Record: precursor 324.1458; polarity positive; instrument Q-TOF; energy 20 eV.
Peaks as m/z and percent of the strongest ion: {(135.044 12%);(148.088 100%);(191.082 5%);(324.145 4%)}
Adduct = [M+H]+
Formula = C17H17N5O2
Smiles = COc1ccc(-c2nc(CN3CCc4cncnc4C3)no2)cc1
